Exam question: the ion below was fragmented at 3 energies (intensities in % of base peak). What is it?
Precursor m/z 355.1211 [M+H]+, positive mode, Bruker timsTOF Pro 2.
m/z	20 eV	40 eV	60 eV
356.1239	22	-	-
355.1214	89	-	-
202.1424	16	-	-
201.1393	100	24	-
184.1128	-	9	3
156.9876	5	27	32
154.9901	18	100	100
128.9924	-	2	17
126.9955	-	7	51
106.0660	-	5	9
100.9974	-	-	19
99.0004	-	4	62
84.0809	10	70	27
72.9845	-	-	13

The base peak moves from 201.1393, C13H17N2+, at the lowest energy to 154.9901, C7H4ClO2+, at the highest.
Question: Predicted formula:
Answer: C20H19ClN2O2
Question: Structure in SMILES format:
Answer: O=C(c1cc(Cl)ccc1O)N1CCC(c2c[nH]c3ccccc23)CC1
